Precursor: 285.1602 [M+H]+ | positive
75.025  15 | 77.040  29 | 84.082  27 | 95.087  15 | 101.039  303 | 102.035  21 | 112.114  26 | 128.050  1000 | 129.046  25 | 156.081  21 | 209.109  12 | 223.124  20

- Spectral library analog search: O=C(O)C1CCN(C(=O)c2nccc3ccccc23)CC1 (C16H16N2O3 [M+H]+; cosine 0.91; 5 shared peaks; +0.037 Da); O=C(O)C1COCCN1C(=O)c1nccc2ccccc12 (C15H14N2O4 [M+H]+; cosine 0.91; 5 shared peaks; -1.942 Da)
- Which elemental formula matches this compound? C17H20N2O2
- Determine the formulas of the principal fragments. 128.050 C9H6N+
- Resolved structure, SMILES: O=C(c1nccc2ccccc12)N1CCCCC1C(C)O
- Instrument: Bruker timsTOF Pro 2
- CE: 60 eV
- Collision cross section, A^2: 260.7
